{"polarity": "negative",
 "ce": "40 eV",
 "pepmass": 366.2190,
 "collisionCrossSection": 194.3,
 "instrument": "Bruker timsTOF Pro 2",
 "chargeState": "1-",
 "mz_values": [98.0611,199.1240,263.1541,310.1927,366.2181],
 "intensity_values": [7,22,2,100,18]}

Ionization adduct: [M-H]-
Give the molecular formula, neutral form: C22H29N3O2
What's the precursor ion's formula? C22H28N3O2-
What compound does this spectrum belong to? N-[2-methyl-3-(propan-2-yl)quinolin-4-yl]-1-propanoylpiperidine-3-carboxamide
Give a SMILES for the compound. CCC(=O)N1CCCC(C(=O)Nc2c(C(C)C)c(C)nc3ccccc23)C1
